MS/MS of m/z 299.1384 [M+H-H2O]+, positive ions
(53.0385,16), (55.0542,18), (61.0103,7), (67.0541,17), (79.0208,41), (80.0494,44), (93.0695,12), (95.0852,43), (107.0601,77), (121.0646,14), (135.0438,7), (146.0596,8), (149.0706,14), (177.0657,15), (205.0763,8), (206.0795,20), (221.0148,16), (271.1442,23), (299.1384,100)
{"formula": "C17H20N2O4", "name": "6-[(4-acetamidophenyl)carbamoyl]-4-methylcyclohex-3-ene-1-carboxylic acid", "smiles": "C(C)(=O)Nc1ccc(NC(=O)C2CC(C)=CCC2C(=O)O)cc1", "instrument": "Orbitrap ID-X, MSn scans merged into one pseudo-MS2", "collision_energy": "NCE 20/40/45/60 merged"}
